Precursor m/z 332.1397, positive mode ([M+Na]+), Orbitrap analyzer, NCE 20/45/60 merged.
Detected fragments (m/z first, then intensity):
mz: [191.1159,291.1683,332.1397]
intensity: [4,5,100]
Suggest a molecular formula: C15H23N3O2S
Output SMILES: c1sc(C(=O)NCC2CCN(C(=O)N(C)C)CC2)cc1C
